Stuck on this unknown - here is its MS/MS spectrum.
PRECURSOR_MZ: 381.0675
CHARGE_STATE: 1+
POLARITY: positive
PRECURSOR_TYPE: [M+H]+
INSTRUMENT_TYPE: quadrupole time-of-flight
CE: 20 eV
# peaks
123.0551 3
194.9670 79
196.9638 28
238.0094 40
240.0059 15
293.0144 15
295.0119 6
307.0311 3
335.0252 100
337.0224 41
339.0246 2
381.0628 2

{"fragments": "335.0252 C15H12ClN2O3S+, 293.0144 C13H10ClN2O2S+, 238.0094 C11H9ClNOS+, 194.9670 C9H4ClOS+, 123.0551 C6H7N2O+", "formula": "C17H17ClN2O4S", "groups": "ester; amide; lactam; benzene ring; piperazine; thiophene; aryl chloride", "smiles": "CCOC(=O)CC1C(=O)NCCN1C(=O)c1sc2ccccc2c1Cl"}
